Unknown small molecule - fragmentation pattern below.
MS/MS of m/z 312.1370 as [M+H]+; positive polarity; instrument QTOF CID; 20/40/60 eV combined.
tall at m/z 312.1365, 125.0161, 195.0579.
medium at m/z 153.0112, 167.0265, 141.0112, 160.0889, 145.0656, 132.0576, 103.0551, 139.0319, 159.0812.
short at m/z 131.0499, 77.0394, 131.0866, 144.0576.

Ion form [M+H]+; neutral M computed as 312.1370 - 1.0073 = 311.1297.
Accurate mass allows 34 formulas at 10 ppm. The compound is C16H22ClNO3 (+2.9 ppm, 6 rings plus double bonds).
Product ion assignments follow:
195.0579 C11H12ClO+, loss of C5H11NO2
167.0265 C9H8ClO+, loss of C7H15NO2
153.0112 C8H6ClO+, loss of C8H17NO2
145.0656 C10H9O+, loss of C6H14ClNO2
141.0112 C7H6ClO+, loss of C9H17NO2
139.0319 C8H8Cl+, loss of C8H15NO3
125.0161 C7H6Cl+, loss of C9H17NO3; chlorobenzyl
Fragmentation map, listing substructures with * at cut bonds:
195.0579 *Cc1cc(Cl)ccc1OCC1CC1
153.0112 *COc1ccc(Cl)cc1C*
145.0656 *c1ccc(OCC2CC2)c(*)c1
125.0161 *Cc1cc(Cl)ccc1*
Identity: (3R,5S)-1-{[5-chloro-2-(cyclopropylmethoxy)phenyl]methyl}-5-(hydroxymethyl)pyrrolidin-3-ol, C16H22ClNO3, structure OCC1CC(O)CN1Cc1cc(Cl)ccc1OCC1CC1.
